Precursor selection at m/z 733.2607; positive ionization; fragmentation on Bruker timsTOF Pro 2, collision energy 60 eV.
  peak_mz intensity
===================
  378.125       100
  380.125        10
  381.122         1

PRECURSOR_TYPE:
[2M+Na]+
Q: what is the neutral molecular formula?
C19H21N3O2S
